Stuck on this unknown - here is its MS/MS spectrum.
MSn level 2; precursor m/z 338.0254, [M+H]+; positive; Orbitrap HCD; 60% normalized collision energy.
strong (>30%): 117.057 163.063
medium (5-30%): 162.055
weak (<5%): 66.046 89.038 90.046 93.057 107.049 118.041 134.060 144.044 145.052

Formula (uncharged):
C15H12ClNO4S
Structure, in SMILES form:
O=C(O)c1cccc2c1N(S(=O)(=O)c1ccccc1Cl)CC2
